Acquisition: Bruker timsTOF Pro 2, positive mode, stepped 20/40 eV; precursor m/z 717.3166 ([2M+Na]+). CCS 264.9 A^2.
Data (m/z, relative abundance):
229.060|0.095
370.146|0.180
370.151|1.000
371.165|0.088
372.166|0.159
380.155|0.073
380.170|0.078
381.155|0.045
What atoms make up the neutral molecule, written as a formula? C21H21N3O2
